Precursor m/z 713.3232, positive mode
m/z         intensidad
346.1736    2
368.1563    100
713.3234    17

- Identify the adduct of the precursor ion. [2M+Na]+
- Suggest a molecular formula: C16H22F3N3O2
- Parent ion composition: C32H44F6N6NaO4+
- Which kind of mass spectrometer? Bruker timsTOF Pro 2
- Which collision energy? 20 eV
- CCS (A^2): 269.5
